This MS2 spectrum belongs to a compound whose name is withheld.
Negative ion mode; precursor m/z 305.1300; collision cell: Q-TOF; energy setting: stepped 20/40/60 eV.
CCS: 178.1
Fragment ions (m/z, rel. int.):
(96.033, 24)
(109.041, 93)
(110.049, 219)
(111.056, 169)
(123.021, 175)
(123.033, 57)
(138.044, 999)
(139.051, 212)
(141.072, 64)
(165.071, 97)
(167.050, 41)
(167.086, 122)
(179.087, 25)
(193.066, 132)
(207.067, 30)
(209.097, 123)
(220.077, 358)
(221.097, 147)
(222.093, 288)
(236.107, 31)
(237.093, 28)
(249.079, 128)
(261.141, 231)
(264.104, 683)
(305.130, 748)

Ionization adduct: [M-H]-. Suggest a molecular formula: C19H18N2O2. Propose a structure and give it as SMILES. Cc1noc(C)c1NC(=O)C1CC1c1cccc2ccccc12.
